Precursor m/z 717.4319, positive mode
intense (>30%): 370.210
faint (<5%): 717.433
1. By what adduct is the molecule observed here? [2M+Na]+
2. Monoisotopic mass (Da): 347.2209
3. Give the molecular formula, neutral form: C19H29N3O3
4. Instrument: Bruker timsTOF Pro 2
5. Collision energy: 20 eV
6. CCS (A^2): 280.5
